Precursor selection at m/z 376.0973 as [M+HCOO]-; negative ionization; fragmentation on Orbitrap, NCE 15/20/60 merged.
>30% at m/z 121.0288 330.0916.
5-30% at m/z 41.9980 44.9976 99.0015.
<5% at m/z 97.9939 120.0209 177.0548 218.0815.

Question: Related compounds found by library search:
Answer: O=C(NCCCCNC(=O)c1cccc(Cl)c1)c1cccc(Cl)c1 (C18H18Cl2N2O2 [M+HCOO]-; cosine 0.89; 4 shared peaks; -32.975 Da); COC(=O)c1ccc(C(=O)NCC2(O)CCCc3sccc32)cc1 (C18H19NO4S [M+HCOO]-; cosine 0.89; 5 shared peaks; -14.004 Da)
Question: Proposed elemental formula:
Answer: C16H17N3O3S
Question: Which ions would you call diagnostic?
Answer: 41.9980 = cyanate
Question: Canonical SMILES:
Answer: COC(=O)c1ccc(C(=O)NC2CCN(c3nccs3)C2)cc1
